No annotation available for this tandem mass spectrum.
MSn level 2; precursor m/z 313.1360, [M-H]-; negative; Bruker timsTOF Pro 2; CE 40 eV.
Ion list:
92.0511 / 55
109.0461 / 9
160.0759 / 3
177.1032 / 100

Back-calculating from [M-H]-, 313.1360 + 1.0073 yields a neutral mass of 314.1433 Da.
Elemental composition C18H19FN2O2 (+0.7 ppm, RDBE 10), picked from 39 formulas within 10 ppm.
Assign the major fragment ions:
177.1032 C10H13N2O-, loss of C8H5FO
160.0759 C10H10NO-, loss of C8H8FNO
109.0461 C7H6F-, loss of C11H12N2O2
92.0511 C6H6N-, loss of C12H12FNO2
Matched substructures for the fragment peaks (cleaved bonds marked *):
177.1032 *NC(C)(C)C(=O)Nc1ccccc1
160.0759 *C(C)(C)C(=O)Nc1ccccc1
109.0461 *Cc1ccccc1F
92.0511 *Nc1ccccc1
ID: c1ccccc1NC(=O)C(C)(C)NC(=O)Cc1ccccc1F  FORMULA: C18H19FN2O2
